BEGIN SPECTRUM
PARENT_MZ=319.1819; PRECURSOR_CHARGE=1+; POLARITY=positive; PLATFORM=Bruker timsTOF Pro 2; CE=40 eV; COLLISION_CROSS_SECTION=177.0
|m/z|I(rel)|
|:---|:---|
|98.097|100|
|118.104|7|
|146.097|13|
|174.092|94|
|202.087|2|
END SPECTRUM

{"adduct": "[M+H]+", "candidate_formulas": "C18H23FN2O2 (+0.8 ppm), C13H24ClFN6 (+3.5 ppm), C21H22N2O (+4.4 ppm), C18H26N2OS (-6.2 ppm), C12H25F3N2O4 (-6.3 ppm); 25 CHNOPSFCl formulas within 10 ppm", "formula": "C18H23FN2O2", "groups": "amide; lactam; benzene ring; piperidine", "smiles": "CC1(F)CCCN(C(=O)Cc2cccc(N3CCCC3=O)c2)C1", "name": "1-{3-[2-(3-fluoro-3-methylpiperidin-1-yl)-2-oxoethyl]phenyl}pyrrolidin-2-one"}
